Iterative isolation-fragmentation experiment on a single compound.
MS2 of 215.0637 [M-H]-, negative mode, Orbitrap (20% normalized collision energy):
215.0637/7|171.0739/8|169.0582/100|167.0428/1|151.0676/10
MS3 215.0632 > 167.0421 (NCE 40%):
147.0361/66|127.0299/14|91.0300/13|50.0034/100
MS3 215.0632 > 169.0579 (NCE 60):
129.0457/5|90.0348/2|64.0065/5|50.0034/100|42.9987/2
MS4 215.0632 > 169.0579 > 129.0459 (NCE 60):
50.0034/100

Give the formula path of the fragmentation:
C9H9F2N2O2- -(CH4O2)-> C8H5F2N2-
C9H9F2N2O2- -(CH2O2)-> C8H7F2N2- -(F2H2)-> C8H5N2-
Formula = C9H10F2N2O2
Smiles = O=C(O)c1c(C(F)F)nc2n1CCCC2
